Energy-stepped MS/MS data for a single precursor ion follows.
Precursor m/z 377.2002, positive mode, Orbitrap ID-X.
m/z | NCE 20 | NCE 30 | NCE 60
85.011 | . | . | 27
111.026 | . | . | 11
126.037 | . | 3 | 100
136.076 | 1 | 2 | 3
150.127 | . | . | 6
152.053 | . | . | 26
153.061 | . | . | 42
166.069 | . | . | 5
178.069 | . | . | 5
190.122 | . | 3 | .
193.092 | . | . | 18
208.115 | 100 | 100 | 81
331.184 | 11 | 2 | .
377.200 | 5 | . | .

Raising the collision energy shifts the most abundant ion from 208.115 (C12H18NS+) to 126.037 (C6H8NS+).
Question: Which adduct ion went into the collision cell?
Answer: [M+H]+
Question: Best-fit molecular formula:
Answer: C19H28N4O2S
Question: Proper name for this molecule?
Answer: 4-{1-[(5,5,7,7-tetramethyl-4,5,6,7-tetrahydro-1,3-benzothiazol-2-yl)methyl]-1H-1,2,3-triazol-4-yl}oxan-4-ol
Question: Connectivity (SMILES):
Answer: CC1(C)Cc2nc(Cn3cc(C4(O)CCOCC4)nn3)sc2C(C)(C)C1
